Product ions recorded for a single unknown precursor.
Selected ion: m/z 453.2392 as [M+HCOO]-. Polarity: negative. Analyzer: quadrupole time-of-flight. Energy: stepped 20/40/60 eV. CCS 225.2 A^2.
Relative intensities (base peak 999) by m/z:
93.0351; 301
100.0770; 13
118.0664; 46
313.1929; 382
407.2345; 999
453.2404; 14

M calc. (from [M+HCOO]-): 453.2392 - 44.9982 = 408.2410 Da
Mass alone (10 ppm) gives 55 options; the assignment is C25H32N2O3, error -0.7 ppm, RDBE 11.
Candidate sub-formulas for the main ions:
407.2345 C25H31N2O3-, loss of formic acid from the adduct (CH2O2)
313.1929 C19H25N2O2-, loss of C7H8O3
118.0664 C8H8N-, loss of C18H25NO5
93.0351 C6H5O-, loss of C20H28N2O4
Suggested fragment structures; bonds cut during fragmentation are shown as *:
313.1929 *Cc1ccc(CNC(=O)C2CCN(C(=O)C(C)(C)C)CC2)cc1
118.0664 *Cc1ccc(CN*)cc1
93.0351 *Oc1ccccc1
Best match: C1CC(C(=O)NCc2ccc(COc3ccccc3)cc2)CCN1C(=O)C(C)(C)C [C25H32N2O3]
